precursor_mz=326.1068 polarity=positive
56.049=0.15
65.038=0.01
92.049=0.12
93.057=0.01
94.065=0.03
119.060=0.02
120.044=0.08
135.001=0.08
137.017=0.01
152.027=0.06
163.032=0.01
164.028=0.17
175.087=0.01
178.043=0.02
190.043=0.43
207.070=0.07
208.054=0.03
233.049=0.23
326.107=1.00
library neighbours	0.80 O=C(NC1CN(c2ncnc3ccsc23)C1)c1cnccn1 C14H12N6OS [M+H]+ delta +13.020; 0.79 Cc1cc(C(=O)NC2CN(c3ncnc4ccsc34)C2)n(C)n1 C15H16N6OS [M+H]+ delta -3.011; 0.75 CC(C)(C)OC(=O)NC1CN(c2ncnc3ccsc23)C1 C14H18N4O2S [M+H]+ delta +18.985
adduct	[M+H]+
neutral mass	325.0997
formula	C16H15N5OS
smiles	O=C(Cc1cccnc1)NC1CN(c2ncnc3ccsc23)C1
instrument	Orbitrap ID-X
collision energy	merged NCE 20/45/60
